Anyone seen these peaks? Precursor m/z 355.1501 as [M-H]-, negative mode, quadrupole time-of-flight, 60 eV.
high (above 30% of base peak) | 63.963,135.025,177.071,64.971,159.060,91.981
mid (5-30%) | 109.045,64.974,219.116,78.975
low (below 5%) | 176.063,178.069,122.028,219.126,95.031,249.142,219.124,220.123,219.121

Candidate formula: C17H25FN2O3S. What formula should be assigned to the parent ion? C17H24FN2O3S-. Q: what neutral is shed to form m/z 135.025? C9H20N2O2S. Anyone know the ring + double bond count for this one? 6. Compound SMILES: CC(C)S(=O)(=O)NCC1CCCN(C(=O)Cc2cccc(F)c2)C1.
